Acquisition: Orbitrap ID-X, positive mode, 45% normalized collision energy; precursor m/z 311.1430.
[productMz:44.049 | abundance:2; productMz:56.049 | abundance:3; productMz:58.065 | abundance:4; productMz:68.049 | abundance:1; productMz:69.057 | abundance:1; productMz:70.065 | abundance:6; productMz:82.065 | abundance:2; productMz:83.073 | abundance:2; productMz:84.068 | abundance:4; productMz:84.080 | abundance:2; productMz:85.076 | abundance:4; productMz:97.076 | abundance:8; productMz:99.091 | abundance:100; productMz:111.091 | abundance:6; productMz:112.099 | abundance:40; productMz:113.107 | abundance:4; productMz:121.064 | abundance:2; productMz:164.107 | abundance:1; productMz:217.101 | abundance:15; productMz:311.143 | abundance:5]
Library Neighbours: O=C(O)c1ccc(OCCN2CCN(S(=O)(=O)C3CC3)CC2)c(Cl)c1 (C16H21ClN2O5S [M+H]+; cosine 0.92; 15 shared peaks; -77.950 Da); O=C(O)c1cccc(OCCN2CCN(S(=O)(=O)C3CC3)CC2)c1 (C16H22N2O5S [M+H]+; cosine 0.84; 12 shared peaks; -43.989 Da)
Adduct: [M+H]+
Neutral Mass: 310.1351
Formula: C15H22N2O3S
Smiles: O=S(=O)(C1CC1)N1CCN(CCOc2ccccc2)CC1
